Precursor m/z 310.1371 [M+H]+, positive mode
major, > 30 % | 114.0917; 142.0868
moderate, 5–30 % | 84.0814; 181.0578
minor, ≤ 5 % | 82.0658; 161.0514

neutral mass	309.1289
candidate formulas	C13H22F2NO3P (-2.3 ppm), C15H17F2N3O2 (+3.0 ppm), C12H24ClN3O2S (+6.6 ppm), C8H14F3N9O (+8.0 ppm), C14H19N3O5 (-8.6 ppm); 31 CHNOPSFCl formulas within 10 ppm
formula	C15H17F2N3O2
name	methyl 1-{[1-(difluoromethyl)-1H-1,3-benzodiazol-2-yl]methyl}pyrrolidine-2-carboxylate
smiles	COC(=O)C1CCCN1Cc1nc2ccccc2n1C(F)F
instrument	Bruker timsTOF Pro 2
collision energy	40 eV
ccs	165.1
